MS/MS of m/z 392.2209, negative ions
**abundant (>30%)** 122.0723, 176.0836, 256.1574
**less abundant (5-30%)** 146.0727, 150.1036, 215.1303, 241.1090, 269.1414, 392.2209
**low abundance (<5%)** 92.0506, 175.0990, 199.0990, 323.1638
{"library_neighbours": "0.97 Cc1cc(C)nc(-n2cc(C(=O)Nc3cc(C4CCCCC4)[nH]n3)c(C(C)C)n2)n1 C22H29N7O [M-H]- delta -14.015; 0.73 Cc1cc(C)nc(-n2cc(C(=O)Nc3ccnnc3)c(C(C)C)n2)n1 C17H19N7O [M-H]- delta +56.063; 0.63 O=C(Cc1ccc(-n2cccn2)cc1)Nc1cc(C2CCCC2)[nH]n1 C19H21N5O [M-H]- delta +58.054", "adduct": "[M-H]-", "formula": "C21H27N7O", "fragments": "269.1414 C15H17N4O-, 256.1574 C14H18N5-, 241.1090 C13H13N4O-, 215.1303 C12H15N4-, 176.0836 C9H10N3O-, 150.1036 C8H12N3-, 146.0727 C8H8N3-, 122.0723 C6H8N3-", "smiles": "C(C)(C)c1nn(-c2nc(C)cc(C)n2)cc1C(=O)Nc1cc(C2CCCC2)[nH]n1", "instrument": "Bruker timsTOF Pro 2", "collision_energy": "40 eV", "ccs": "216.3"}
